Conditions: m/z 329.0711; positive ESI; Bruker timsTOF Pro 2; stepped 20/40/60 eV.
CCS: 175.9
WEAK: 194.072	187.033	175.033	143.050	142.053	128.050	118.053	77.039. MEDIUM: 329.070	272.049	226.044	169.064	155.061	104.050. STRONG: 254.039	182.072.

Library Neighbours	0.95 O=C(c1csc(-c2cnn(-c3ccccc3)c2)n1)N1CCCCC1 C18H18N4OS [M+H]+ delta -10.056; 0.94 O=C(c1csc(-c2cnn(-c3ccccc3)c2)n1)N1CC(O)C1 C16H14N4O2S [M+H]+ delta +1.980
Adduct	[M+H]+
Candidate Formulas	C9H11F3N4O6 (+2.3 ppm), C15H12N4O3S (+2.5 ppm), C21H13O2P (-4.6 ppm); 95 CHNOPSFCl formulas within 10 ppm
Formula	C15H12N4O3S
Fragments	272.049 C13H10N3O2S+; 254.039 C13H8N3OS+; 226.044 C12H8N3S+; 128.050 C9H6N+; 77.039 C6H5+
Smiles	NC(=O)COC(=O)c1csc(-c2cnn(-c3ccccc3)c2)n1
